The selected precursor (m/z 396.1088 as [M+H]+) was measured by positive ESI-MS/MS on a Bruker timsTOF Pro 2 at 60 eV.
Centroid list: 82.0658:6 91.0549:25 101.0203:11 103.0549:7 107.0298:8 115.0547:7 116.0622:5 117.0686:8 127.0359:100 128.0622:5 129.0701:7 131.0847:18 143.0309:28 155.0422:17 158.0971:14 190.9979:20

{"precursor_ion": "C19H20F2NO4S+", "fragments": "190.9979 C7H5F2O2S+; 131.0847 C10H11+; 127.0359 C7H5F2+", "formula": "C19H19F2NO4S", "rdbe": "10", "groups": "carboxylic acid, sulfonamide, benzene ring, piperidine, aryl fluoride", "smiles": "C1CC(C(=O)O)(c2ccccc2)CCN1S(=O)(=O)c1ccc(C)c(F)c1F"}
